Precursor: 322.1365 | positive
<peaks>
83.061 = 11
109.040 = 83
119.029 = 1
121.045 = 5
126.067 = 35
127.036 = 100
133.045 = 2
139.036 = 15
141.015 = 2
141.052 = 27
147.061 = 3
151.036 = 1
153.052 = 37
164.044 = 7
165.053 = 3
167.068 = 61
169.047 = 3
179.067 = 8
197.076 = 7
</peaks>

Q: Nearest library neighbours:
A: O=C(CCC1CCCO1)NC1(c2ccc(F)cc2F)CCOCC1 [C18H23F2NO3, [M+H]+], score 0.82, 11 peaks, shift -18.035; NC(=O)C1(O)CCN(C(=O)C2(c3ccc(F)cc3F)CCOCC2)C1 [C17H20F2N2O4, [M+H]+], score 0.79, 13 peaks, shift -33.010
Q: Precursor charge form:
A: [M+H]+
Q: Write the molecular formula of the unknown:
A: C16H17F2N3O2
Q: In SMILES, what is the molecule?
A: Cn1cc(C(=O)NC2(c3ccc(F)cc3F)CCOCC2)cn1
Q: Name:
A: N-[4-(2,4-difluorophenyl)oxan-4-yl]-1-methyl-1H-pyrazole-4-carboxamide
Q: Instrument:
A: Bruker timsTOF Pro 2
Q: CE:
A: 40 eV
Q: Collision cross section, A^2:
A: 241.6
